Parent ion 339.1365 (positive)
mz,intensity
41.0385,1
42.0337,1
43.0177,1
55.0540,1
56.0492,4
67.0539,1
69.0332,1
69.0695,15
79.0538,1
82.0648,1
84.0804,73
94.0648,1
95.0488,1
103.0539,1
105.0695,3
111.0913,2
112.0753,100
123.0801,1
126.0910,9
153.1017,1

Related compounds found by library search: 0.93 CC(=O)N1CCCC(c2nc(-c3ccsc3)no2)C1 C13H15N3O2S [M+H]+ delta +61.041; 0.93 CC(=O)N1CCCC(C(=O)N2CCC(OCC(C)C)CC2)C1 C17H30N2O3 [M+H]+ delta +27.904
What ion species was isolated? [M+H]+
Computed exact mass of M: 338.1300
Empirical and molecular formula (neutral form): C16H22N2O4S
Diagnostic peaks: 84.0804 = tetrahydropyridinium (piperidine type)
Inferred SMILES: CC(=O)N1CCCC(C(=O)NS(=O)(=O)c2ccc(C)c(C)c2)C1
Instrument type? Orbitrap ID-X
Which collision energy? NCE 60%
